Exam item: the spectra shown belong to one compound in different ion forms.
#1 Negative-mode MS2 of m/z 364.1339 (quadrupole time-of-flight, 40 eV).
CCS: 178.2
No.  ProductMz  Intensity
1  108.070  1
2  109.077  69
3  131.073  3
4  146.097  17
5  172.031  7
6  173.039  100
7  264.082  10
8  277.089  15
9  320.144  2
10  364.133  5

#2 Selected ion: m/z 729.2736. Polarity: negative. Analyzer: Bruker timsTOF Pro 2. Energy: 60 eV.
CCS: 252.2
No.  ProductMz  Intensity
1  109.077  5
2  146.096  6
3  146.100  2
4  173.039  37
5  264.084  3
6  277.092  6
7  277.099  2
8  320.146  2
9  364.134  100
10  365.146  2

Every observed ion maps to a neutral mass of 365.1412 from 364.1339 as [M-H]-; 365.1404 from 729.2736 as [2M-H]-.
{"formula": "C17H23N3O4S", "fragments": "from the [2M-H]- precursor, 364.134 C17H22N3O4S-; 173.039 C6H9N2O2S-; 146.096 C10H12N-; 109.077 C6H9N2-", "smiles": "CCC(Cc1ccc(NS(=O)(=O)c2c(C)nn(C)c2C)cc1)C(=O)O", "name": "2-{[4-(1,3,5-trimethyl-1H-pyrazole-4-sulfonamido)phenyl]methyl}butanoic acid"}
